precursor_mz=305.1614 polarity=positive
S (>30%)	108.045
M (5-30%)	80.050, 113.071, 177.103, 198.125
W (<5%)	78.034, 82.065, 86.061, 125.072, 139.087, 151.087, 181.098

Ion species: [M+H]+. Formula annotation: C15H20N4O3. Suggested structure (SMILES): c1(OC2COCC2NC(=O)c2[nH]ccc2C)cnn(CC)c1. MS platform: Bruker timsTOF Pro 2. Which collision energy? 40 eV. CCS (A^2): 167.7.
